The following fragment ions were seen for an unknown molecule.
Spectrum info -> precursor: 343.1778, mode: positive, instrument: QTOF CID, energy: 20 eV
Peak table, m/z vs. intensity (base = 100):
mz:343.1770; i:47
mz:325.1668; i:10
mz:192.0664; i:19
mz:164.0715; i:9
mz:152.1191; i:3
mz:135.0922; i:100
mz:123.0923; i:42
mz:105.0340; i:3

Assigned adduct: [M+H]+. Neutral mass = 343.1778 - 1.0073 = 342.1705 Da.
Note: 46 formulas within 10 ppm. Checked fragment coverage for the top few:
C15H23FN4O4 +0.6 ppm, 100%
C11H22N10OS +1.9 ppm, 100%
C18H22N4O3 +3.9 ppm, 100%
C13H23ClN8O +6.4 ppm, 100%
C12H23N8O2P +6.9 ppm, 100%
Equal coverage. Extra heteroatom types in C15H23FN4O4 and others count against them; C18H22N4O3 stands (+3.9 ppm, RDBE 10).
Top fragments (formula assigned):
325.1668 C18H21N4O2+, loss of water (H2O)
192.0664 C10H10NO3+, loss of C8H13N3
164.0715 C9H10NO2+, loss of C9H13N3O
135.0922 C8H11N2+, loss of C10H12N2O3
123.0923 C7H11N2+, loss of C11H12N2O3
Fragments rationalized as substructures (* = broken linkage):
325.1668 *CC(NC(=O)c1ccccc1)C(=O)NCc1cccnc1N(C)C
192.0664 *C(=O)C(CO)NC(=O)c1ccccc1
164.0715 *C(CO)NC(=O)c1ccccc1
135.0922 *Cc1cccnc1N(C)C
Conclusion: N-{[2-(dimethylamino)pyridin-3-yl]methyl}-3-hydroxy-2-(phenylformamido)propanamide, C18H22N4O3, CN(C)c1ncccc1CNC(=O)C(CO)NC(=O)c1ccccc1.
